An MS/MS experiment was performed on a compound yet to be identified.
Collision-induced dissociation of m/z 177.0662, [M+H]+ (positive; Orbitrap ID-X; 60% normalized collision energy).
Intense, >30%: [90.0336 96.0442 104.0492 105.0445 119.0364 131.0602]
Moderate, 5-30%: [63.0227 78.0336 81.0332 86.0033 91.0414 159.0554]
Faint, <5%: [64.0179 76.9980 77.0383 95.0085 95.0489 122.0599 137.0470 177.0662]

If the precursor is [M+H]+, then M = 177.0662 - 1.0073 = 176.0589 Da.
For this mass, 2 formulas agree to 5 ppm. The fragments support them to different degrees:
C9H8N2O2 +2.0 ppm, 98%
C6H9FN2O3 -4.5 ppm, 12%
With C9H8N2O2, the peak at m/z 131.0602 becomes C8H7N2+; with C6H9FN2O3 it stays unassigned.
Fragment-based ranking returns C9H8N2O2; error = +2.0 ppm, RDBE = 7.
Major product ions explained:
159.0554 C9H7N2O+, loss of water (H2O)
131.0602 C8H7N2+, loss of formic acid (or H2O + CO) (CH2O2)
Compound: 3-methylimidazo[1,5-a]pyridine-1-carboxylic acid. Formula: C9H8N2O2. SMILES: Cc1nc(C(=O)O)c2ccccn12.
